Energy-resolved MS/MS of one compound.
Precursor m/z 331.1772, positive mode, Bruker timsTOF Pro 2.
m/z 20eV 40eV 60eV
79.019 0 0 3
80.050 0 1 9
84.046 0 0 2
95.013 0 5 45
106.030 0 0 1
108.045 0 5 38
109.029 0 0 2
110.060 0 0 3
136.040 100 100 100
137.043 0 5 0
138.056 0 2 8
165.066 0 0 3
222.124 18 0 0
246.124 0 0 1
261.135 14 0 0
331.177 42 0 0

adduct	[M+H]+
fragments	261.135 C13H17N4O2+, 222.124 C11H16N3O2+, 136.040 C7H6NO2+, 108.045 C6H6NO+
formula	C17H22N4O3
smiles	c1cc(C(=O)N2CCCC(c3noc(C(C)C)n3)C2)cn(C)c1=O
name	1-methyl-5-{3-[5-(propan-2-yl)-1,2,4-oxadiazol-3-yl]piperidine-1-carbonyl}-1,2-dihydropyridin-2-one
